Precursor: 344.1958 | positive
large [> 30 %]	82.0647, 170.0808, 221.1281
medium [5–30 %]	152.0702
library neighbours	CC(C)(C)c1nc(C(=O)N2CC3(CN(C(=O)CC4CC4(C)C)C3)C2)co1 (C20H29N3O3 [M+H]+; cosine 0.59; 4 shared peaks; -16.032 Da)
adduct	[M+H]+
candidate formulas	C14H26ClN7O (-0.6 ppm), C15H29F3NO2P (-0.8 ppm), C19H25N3O3 (-3.1 ppm); 18 CHNOPSFCl formulas within 5 ppm
formula	C19H25N3O3
precursor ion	C19H26N3O3+
smiles	COc1ccccc1N1CCN(C(=O)c2nc(C(C)C)oc2C)CC1
name	1-(2-METHOXYPHENYL)-4-[5-METHYL-2-(PROPAN-2-YL)-1,3-OXAZOLE-4-CARBONYL]PIPERAZINE
instrument	Orbitrap ID-X
collision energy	60% (normalized)
